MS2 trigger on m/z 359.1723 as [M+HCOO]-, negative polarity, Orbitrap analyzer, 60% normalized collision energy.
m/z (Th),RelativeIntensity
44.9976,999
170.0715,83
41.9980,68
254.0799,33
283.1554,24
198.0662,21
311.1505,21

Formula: C17H22N4O2
Smiles: CCC(C)C(CO)NC(=O)c1cccc(Nc2ncccn2)c1
